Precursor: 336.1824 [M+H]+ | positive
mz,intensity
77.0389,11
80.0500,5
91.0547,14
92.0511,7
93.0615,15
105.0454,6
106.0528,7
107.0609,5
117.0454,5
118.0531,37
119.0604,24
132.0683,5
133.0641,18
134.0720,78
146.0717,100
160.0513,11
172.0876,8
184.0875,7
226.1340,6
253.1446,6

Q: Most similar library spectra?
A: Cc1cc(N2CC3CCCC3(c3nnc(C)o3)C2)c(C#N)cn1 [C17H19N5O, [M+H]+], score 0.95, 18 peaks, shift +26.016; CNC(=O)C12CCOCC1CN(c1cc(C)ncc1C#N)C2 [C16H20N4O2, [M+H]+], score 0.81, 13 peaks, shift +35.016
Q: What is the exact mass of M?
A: 335.1746
Q: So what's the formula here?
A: C19H21N5O
Q: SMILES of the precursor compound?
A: c1(C)cc(N2CC3CCCC3(c3nnc(C4CC4)o3)C2)c(C#N)cn1
Q: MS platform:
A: Bruker timsTOF Pro 2
Q: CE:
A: 60 eV
Q: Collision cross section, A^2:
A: 189.3
